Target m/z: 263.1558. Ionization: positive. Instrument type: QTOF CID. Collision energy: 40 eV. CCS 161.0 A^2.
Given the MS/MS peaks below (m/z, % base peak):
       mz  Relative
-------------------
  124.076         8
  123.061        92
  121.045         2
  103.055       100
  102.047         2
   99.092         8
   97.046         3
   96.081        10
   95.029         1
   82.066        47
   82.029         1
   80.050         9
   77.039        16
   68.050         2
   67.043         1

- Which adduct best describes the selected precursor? [M+H]+
- Theoretical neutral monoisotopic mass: 262.1481
- Major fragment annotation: 123.061 C8H8F+; 103.055 C8H7+; 82.066 C5H8N+
- Which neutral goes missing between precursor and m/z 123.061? C7H12N2O
- Based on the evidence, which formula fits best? C15H19FN2O
- Structure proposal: CC(NC1CC(=O)N(C2CC2)C1)c1cccc(F)c1
